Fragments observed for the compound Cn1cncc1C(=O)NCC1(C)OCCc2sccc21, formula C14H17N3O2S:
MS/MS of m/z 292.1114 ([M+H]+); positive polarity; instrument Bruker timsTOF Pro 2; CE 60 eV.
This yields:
81.046 100 C4H5N2+
82.054 74 C4H6N2+
109.041 59 C5H5N2O+
83.062 50 C4H7N2+
134.019 38 C8H6S+
126.067 17 C5H8N3O+
97.012 14 C5H5S+
135.027 13 C8H7S+
115.055 10
96.069 8
94.040 7 C4H4N3+
95.061 6
95.026 6 C4H3N2O+
111.028 6 C6H7S+
137.042 5 C8H9S+
149.041 5 C9H9S+
